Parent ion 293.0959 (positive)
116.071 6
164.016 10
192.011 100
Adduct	[M+H]+
Formula	C14H16N2O3S
Smiles	O=C(Cn1ccc2sccc2c1=O)NC1CCOCC1
Instrument	Bruker timsTOF Pro 2
Collision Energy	20 eV
Ccs	163.1
